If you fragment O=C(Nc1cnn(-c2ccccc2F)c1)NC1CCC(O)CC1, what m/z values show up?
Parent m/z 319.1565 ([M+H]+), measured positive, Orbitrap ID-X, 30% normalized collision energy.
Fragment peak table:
LOW ABUNDANCE (0-5%): [124.056	158.071 [C9H8N3+]	161.051 [C9H6FN2+]]
LESS ABUNDANT (5-30%): [81.070 [C6H9+]	98.096 [C6H12N+]	151.066	221.083 [C10H10FN4O+]	319.156 [C16H20FN4O2+]]
ABUNDANT (30-100%): [178.077 [C9H9FN3+]	204.057 [C10H7FN3O+]]
